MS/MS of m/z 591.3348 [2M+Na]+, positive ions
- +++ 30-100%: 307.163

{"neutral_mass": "284.1736", "formula": "C14H24N2O4", "precursor_ion": "C28H48N4NaO8+", "fragments": "307.163 C14H24N2NaO4+", "instrument": "Bruker timsTOF Pro 2", "collision_energy": "20 eV", "ccs": "255.1"}
